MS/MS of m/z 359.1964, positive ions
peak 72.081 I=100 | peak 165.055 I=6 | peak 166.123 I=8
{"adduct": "[M+H]+", "candidate_formulas": "C20H26N2O4 (-0.4 ppm), C12H28ClFN6O3 (-1.2 ppm), C14H32Cl2N4O2 (-3.1 ppm), C13H23F5N6 (-3.7 ppm), C21H22N6 (-4.1 ppm); 28 CHNOPSFCl formulas within 5 ppm", "formula": "C20H26N2O4", "fragments": "166.123 C10H16NO+; 165.055 C9H9O3+; 72.081 C4H10N+", "smiles": "COc1ccc(C(=O)NCc2ccc(OCCN(C)C)cc2)cc1OC", "name": "Itopride", "instrument": "Orbitrap ID-X", "collision_energy": "30% (normalized)"}
